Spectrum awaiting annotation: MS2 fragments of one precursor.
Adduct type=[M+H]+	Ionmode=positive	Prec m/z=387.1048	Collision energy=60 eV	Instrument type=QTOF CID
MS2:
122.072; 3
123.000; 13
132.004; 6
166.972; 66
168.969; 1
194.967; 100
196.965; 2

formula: C19H19ClN4OS
groups: amide; aniline nitrogen; benzene ring; thiophene; aryl chloride
smiles: Cc1ccc(N2CCCN(C(=O)c3sc4ccccc4c3Cl)CC2)nn1
